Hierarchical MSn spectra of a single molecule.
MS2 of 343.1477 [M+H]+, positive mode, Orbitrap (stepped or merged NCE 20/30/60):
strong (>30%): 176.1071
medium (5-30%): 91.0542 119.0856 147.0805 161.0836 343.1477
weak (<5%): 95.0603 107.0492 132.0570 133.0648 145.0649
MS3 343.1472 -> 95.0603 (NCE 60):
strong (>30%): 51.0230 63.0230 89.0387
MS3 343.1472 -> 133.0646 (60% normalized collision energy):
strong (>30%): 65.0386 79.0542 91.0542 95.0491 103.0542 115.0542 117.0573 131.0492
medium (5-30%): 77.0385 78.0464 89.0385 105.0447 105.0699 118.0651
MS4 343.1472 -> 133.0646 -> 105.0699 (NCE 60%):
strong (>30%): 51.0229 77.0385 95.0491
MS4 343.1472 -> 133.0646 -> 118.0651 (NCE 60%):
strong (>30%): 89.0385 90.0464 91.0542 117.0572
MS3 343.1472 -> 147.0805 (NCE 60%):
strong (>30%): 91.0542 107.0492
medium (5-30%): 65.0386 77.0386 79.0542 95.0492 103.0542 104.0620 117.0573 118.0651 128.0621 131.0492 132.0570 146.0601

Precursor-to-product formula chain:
C19H23N2O2S+ -(C14H16O2S)-> C5H7N2+
C19H23N2O2S+ -(C10H14N2OS)-> C9H9O+ -(CO)-> C8H9+
C19H23N2O2S+ -(C9H12N2OS)-> C10H11O+
FORMULA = C19H22N2O2S
SMILES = CSc1cccc(NC(=O)CN2CCc3ccc(O)cc3CC2)c1
